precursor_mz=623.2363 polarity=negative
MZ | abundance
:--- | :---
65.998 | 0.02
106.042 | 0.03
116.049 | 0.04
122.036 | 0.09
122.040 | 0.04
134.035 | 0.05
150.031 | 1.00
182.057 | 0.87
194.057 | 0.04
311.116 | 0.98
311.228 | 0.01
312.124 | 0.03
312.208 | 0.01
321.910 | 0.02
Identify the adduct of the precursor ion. [2M-H]-. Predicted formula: C16H16N4O3. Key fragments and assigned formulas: 311.116 C16H15N4O3-; 194.057 C8H8N3O3-; 182.057 C7H8N3O3-; 150.031 C6H4N3O2-; 134.035 C6H4N3O-; 122.036 C5H4N3O-; 116.049 C8H6N-; 106.042 C5H4N3-. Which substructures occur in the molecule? ester; amide; methoxy; benzene ring; indole; pyrazole. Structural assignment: C(c1c[nH]c2ccccc12)C(NC(=O)c1cc[nH]n1)C(=O)OC. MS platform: Bruker timsTOF Pro 2. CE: stepped 20/40/60 eV. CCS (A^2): 231.1.
